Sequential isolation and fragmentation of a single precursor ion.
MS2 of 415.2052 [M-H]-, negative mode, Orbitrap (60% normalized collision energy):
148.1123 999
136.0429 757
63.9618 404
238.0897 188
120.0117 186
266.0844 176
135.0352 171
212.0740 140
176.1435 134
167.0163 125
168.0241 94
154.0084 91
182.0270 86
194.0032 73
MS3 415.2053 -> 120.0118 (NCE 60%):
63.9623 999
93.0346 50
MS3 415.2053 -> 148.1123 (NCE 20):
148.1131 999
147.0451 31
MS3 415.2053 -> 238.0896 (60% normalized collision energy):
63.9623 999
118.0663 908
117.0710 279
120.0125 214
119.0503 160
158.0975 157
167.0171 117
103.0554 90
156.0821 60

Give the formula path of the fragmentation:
C23H31N2O3S- -(C20H25NO)-> C3H6NO2S-
C23H31N2O3S- -(C13H17NO3S)-> C10H14N-
C23H31N2O3S- -(C11H15NO)-> C12H16NO2S-
Predicted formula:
C23H32N2O3S
Suggested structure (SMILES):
S(=O)(=O)(NC(C)(C)C)c1ccc(CCC(=O)Nc2c(CC)cccc2CC)cc1
